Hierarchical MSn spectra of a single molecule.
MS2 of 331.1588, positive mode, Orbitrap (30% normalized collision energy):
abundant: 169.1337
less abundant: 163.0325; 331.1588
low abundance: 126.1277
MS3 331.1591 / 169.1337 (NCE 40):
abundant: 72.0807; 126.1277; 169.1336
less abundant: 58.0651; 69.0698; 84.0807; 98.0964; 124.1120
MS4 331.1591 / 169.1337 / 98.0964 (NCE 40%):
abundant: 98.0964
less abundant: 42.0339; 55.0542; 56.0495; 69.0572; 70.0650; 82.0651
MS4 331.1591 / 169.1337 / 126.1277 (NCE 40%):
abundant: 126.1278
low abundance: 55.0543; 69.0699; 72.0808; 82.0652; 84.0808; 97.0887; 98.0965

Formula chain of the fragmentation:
C17H23N4OS+, minus C8H6N2S gives C9H17N2O+, minus C3H5NO gives C6H12N+
C17H23N4OS+, minus C8H6N2S gives C9H17N2O+, minus CHNO gives C8H16N+
1. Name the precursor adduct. [M+H]+
2. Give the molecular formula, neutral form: C17H22N4OS
3. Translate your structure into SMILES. O=C(NCC1CCN(CC)CC1)c1nc(-c2ccccc2)ns1
